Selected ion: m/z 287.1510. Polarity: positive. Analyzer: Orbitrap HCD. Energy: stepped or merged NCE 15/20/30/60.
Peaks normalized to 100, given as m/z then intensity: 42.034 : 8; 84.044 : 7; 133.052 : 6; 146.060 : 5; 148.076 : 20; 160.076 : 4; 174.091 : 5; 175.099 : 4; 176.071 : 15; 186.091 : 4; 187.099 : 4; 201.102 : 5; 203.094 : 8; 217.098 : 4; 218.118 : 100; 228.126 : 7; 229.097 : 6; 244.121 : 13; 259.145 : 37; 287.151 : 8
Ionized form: [M+H]+. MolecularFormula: C15H18N4O2. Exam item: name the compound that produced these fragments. 7-methoxy-1-(1-methyl-1H-1,2,3-triazole-4-carbonyl)-2,3,4,5-tetrahydro-1H-1-benzazepine. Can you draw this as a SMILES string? COc1ccc2c(c1)CCCCN2C(=O)c1cn(C)nn1.
